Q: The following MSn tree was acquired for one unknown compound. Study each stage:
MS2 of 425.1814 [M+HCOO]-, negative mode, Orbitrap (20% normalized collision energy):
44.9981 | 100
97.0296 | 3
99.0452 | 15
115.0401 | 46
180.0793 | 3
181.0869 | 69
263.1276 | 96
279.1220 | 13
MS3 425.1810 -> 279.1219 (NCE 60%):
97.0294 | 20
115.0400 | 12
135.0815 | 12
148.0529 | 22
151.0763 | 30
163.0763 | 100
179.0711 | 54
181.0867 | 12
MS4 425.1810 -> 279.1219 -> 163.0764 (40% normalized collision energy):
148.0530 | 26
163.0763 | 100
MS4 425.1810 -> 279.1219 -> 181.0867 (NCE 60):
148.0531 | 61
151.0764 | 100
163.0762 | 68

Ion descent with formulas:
C21H29O9- -(C6H10O4)-> C15H19O5- -(C5H8O3)-> C10H11O2-
C21H29O9- -(C6H10O4)-> C15H19O5- -(C5H6O2)-> C10H13O3-
formula: C20H28O7
np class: Terpenoids / Sesquiterpenoids
smiles: CC=C(C)C(=O)OC1C=C(CO)C(=O)C(OC(=O)C(C)=CCO)C1C(C)C
